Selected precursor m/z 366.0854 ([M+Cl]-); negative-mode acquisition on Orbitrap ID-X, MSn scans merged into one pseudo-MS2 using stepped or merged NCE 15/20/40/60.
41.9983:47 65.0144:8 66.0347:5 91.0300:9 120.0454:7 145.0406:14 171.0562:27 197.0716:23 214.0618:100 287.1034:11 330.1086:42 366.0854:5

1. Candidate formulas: C10H18N7O4P (+0.6 ppm), C16H17N3O5 (-2.5 ppm), C16H20ClF2NO2 (+2.8 ppm), C14H16F3N3O3 (+4.9 ppm); 24 CHNOPSFCl formulas within 5 ppm
2. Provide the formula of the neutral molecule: C16H17N3O5
3. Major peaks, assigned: 330.1086 C16H16N3O5-, 287.1034 C15H15N2O4-, 214.0618 C11H8N3O2-, 145.0406 C8H5N2O-, 120.0454 C7H6NO-, 91.0300 C5H3N2-, 65.0144 C3HN2-, 41.9983 CNO-
4. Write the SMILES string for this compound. O=C(Nc1ccn(C2CC(O)C(CO)O2)c(=O)n1)c1ccccc1
5. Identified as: N4-Benzoyl-2'-deoxycytidine
